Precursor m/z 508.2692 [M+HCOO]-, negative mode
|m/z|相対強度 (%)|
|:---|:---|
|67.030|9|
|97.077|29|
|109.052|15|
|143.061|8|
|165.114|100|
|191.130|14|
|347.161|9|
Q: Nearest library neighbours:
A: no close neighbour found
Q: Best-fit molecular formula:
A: C25H33N7O2
Q: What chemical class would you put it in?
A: Imidazoles
Q: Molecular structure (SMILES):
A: CCCCNc1ncc(C(=O)NCc2ccc(-n3ccnc3)cc2)c(NC2CCC(O)CC2)n1
Q: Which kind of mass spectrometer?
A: Orbitrap ID-X
Q: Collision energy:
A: NCE 60%
